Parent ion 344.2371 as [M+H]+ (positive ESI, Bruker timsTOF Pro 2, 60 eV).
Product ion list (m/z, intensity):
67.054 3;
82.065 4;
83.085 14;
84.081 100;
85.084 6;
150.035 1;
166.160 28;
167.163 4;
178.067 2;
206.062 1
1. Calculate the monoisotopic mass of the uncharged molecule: 343.2293
2. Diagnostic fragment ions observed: 84.081 = tetrahydropyridinium (piperidine type)
3. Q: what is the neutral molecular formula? C17H33N3O2S
4. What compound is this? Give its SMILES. CS(=O)(=O)N1CCC(NC2CCCN(C3CCCCC3)C2)CC1
5. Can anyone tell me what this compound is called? 1-cyclohexyl-N-(1-methanesulfonylpiperidin-4-yl)piperidin-3-amine
